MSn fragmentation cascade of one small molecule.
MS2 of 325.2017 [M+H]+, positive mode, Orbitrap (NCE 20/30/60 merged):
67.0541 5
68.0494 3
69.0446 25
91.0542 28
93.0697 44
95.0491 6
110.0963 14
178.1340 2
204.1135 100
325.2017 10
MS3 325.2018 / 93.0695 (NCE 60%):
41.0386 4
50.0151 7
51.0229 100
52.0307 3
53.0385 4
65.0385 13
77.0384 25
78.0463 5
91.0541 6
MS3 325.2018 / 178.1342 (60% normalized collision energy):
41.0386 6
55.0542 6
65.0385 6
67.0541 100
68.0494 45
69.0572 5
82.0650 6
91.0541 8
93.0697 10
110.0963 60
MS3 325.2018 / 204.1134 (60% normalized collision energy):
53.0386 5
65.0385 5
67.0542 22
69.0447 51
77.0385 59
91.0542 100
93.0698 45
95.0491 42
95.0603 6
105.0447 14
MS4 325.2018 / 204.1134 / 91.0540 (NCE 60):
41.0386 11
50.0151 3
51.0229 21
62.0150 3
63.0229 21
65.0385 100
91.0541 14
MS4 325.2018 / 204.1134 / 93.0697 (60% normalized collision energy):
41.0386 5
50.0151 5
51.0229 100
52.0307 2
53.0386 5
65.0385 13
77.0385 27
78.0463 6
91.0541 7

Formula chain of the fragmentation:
C19H25N4O+, minus C12H16N4O gives C7H9+
C19H25N4O+, minus C9H9NO gives C10H16N3+
C19H25N4O+, minus C8H11N gives C11H14N3O+, minus C4H7N3O gives C7H7+
C19H25N4O+, minus C8H11N gives C11H14N3O+, minus C4H5N3O gives C7H9+
1. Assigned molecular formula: C19H24N4O
2. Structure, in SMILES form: Cc1ccc(NC(=O)N2C3CCC2CC(n2cccn2)C3)cc1C
